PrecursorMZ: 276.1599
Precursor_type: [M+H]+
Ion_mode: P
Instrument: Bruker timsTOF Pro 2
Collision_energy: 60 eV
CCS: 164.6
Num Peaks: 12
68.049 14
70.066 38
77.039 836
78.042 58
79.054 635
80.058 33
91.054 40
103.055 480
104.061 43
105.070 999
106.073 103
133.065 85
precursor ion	C16H22NO3+
formula	C16H21NO3
groups	ester; lactam; benzene ring
smiles	CCN1CC(COC(=O)c2cccc(C)c2C)CC1=O
